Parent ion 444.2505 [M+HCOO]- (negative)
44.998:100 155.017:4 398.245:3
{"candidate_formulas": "C23H33N3O3 (+0.3 ppm), C13H31F2N9O3 (+1.3 ppm), C16H39ClN5O2P (-1.7 ppm), C20H37ClF3NO (+1.8 ppm), C18H33F4N3O2 (+3.5 ppm); 22 CHNOPSFCl formulas within 5 ppm", "formula": "C23H33N3O3", "groups": "amide, methoxy, urea, benzene ring, piperidine, pyrrolidine", "smiles": "C(Cc1cccc(OC)c1)(NC(=O)C1CCCN(C(=O)N2CCCC2)C1)C1CC1", "instrument": "Orbitrap ID-X", "collision_energy": "NCE 15%"}
